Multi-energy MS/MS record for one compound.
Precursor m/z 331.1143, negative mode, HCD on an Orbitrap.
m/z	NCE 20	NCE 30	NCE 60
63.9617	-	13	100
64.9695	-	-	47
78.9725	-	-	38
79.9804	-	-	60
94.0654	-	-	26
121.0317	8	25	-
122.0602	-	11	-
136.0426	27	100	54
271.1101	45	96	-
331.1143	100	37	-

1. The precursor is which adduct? [M-H]-
2. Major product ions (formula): 271.1101 C12H19N2O3S-; 136.0426 C4H10NO2S-; 122.0602 C7H8NO-; 121.0317 C4H9O2S-
3. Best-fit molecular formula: C14H24N2O3S2
4. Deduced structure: CC(C)CS(=O)(=O)NCC(c1ccoc1)N1CCSCC1
